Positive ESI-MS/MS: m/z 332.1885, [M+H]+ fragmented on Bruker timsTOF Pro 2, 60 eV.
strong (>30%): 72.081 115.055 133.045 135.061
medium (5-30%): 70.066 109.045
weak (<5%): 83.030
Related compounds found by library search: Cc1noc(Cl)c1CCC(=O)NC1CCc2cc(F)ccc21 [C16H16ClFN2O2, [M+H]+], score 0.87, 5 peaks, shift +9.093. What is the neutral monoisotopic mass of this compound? 331.1808. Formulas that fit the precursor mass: C17H22FN5O (+1.2 ppm), C9H26FN7O3S (+3.1 ppm), C16H26FNO5 (+5.2 ppm), C17H25N5S (-5.6 ppm), C13H28ClF2N3O2 (-7.8 ppm); 26 CHNOPSFCl formulas within 10 ppm. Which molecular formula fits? C17H22FN5O. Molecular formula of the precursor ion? C17H23FN5O+. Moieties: tertiary amine; urea; benzene ring; pyrazole; aryl fluoride. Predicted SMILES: CN(C)CCn1cc(NC(=O)NC2CCc3cc(F)ccc32)cn1.
